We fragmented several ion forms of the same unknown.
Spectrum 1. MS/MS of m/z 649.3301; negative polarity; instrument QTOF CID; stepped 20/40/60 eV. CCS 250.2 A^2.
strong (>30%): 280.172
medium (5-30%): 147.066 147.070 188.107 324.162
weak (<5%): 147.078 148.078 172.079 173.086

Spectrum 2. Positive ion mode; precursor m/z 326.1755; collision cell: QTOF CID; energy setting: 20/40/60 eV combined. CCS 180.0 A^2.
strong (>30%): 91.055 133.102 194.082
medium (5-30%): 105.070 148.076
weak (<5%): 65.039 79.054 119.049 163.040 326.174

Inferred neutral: 325.1687 from 649.3301 as [2M-H]-; 325.1682 from 326.1755 as [M+H]+
MolecularFormula: C20H23NO3. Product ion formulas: from the [2M-H]- precursor, 324.162 C20H22NO3-, 280.172 C19H22NO-, 148.078 C9H10NO-, 147.070 C9H9NO-. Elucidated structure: CC(C)C(c1ccccc1)N(C)C(=O)c1cccc(CC(=O)O)c1.
